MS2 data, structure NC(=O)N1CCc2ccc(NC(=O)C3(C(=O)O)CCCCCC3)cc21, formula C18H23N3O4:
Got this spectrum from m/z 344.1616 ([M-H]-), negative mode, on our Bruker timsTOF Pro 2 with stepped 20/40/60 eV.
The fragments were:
less abundant (5-30%): m/z 131.0609 [C8H7N2-]; 176.0789
abundant (30-100%): m/z 133.0786 [C8H9N2-]; 176.0831 [C9H10N3O-]
Collision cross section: 262.3
